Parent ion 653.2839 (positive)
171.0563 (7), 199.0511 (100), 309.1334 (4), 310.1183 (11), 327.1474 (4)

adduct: [2M+H]+
formula: C17H18N4O3
fragments: 310.1183 C17H16N3O3+; 199.0511 C11H7N2O2+; 171.0563 C10H7N2O+
groups: amide; lactam; benzene ring
smiles: CC1NC(=O)CCC1NC(=O)c1cccc(Oc2cnccn2)c1
instrument: Bruker timsTOF Pro 2
collision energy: 60 eV
ccs: 239.1
